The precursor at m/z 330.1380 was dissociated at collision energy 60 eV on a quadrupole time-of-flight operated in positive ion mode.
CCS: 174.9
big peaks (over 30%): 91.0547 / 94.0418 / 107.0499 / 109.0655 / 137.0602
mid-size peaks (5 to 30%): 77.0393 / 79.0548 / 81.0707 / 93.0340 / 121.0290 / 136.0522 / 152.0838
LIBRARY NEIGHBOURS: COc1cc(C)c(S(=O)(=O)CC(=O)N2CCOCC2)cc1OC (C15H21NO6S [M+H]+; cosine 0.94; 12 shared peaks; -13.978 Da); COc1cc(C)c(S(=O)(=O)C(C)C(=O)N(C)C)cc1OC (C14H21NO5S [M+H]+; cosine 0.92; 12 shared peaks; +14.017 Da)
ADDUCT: [M+H]+
FORMULA: C15H23NO5S
PRECURSOR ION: C15H24NO5S+
FRAGMENTS: 152.0838 C9H12O2+, 137.0602 C8H9O2+, 136.0522 C8H8O2+, 109.0655 C7H9O+, 107.0499 C7H7O+, 91.0547 C7H7+, 77.0393 C6H5+
DIAGNOSTIC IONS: 77.0393 = phenyl
NAME: 2-(4,5-dimethoxy-2-methylbenzenesulfonyl)-N,N-diethylacetamide
SMILES: CCN(CC)C(=O)CS(=O)(=O)c1cc(OC)c(OC)cc1C
